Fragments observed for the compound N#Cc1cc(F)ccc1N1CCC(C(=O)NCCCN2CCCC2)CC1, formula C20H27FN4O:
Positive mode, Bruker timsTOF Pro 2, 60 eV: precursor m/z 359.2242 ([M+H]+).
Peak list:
84.081:18[C5H10N+] 92.050:8[C6H6N+] 94.065:7[C6H8N+] 124.056:13[C7H7FN+] 147.036:31[C8H4FN2+] 149.051:26[C8H6FN2+] 161.057:7 162.064:11 174.069:12 175.068:18[C10H8FN2+] 185.064:26[C12H8FN+] 186.072:61[C12H9FN+] 187.070:25 201.081:26[C12H10FN2+] 202.089:17[C12H11FN2+] 203.098:78[C12H12FN2+] 212.075:8[C13H9FN2+] 213.083:100[C13H10FN2+] 229.101:16 231.093:26[C13H12FN2O+]
